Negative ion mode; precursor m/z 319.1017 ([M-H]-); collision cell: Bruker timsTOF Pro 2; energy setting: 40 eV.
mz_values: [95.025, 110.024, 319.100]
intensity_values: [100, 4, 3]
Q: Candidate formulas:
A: C17H18ClFN2O (-0.6 ppm), C9H22ClFN4O3S (+1.4 ppm), C15H14F2N4O2 (+1.5 ppm), C15H19F3O2S (+10.0 ppm); 64 CHNOPSFCl formulas within 10 ppm
Q: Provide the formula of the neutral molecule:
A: C15H14F2N4O2
Q: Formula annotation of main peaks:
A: 95.025 C4H3N2O-
Q: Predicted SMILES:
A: O=C(NC1CCN(c2ccc(F)cc2F)C1)c1ccc(=O)[nH]n1
